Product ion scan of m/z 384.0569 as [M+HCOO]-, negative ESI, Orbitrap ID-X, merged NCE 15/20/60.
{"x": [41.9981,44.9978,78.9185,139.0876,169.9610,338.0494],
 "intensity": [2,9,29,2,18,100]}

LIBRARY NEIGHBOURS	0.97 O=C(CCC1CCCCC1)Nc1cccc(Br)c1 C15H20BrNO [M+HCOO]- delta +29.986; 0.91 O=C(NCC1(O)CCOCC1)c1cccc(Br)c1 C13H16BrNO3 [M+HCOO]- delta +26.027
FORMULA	C14H18BrN3O2
FRAGMENTS	338.0494 C14H17BrN3O2-; 169.9610 C6H5BrN-; 78.9185 Br-
GROUPS	amide; tertiary amine; benzene ring; piperidine; aryl bromide
SMILES	NC(=O)C1CCN(CC(=O)Nc2ccc(Br)cc2)CC1
